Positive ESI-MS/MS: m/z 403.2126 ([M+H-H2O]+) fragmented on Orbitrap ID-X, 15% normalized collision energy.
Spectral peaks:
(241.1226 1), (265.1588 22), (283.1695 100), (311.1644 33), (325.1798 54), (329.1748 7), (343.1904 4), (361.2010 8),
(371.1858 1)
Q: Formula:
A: C23H32O7
Q: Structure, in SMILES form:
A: COC(=O)C1(C)CCC(O)C2(C)c3cc(O)c(C(C)C)cc3C(O)C(OC(C)=O)C12
